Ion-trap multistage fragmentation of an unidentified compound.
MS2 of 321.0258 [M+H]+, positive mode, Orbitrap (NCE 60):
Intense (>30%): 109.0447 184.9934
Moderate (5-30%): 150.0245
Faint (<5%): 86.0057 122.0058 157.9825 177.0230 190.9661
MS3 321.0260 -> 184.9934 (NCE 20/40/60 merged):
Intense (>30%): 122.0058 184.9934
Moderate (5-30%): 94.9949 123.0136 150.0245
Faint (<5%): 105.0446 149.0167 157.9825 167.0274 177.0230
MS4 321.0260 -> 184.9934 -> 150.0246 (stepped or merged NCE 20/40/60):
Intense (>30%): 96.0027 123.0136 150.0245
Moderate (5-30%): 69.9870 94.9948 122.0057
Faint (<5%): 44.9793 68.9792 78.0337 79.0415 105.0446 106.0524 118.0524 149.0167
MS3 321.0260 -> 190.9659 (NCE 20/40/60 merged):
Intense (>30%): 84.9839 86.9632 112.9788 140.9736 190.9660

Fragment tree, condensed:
C15H11ClFN2OS+ -(C8H5FO)-> C7H6ClN2S+ -(Cl)-> C7H6N2S+
Suggest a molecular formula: C15H10ClFN2OS
Structure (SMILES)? O=C(Cc1ccc(F)cc1)Nc1nc2c(Cl)cccc2s1
